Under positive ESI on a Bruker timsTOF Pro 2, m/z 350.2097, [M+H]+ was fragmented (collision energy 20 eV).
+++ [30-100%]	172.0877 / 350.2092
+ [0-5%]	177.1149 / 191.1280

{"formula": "C19H23N7", "precursor_ion": "C19H24N7+", "fragments": "172.0877 C10H10N3+", "smiles": "C1C(NCc2cn(C)nc2-c2ccncc2)CCCN1c1cccnn1"}
